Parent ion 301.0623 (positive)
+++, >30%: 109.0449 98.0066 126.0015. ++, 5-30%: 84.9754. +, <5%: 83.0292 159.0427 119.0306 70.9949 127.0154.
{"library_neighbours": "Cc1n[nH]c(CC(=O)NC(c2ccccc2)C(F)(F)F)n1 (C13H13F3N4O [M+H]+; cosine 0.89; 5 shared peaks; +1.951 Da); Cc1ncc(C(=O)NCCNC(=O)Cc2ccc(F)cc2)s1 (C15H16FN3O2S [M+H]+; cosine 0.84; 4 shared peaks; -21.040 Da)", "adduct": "[M+H]+", "formula": "C13H11F3N2OS", "smiles": "Cc1nc(C(=O)NC(c2ccccc2)C(F)(F)F)cs1", "instrument": "Bruker timsTOF Pro 2", "collision_energy": "60 eV", "ccs": "168.0"}
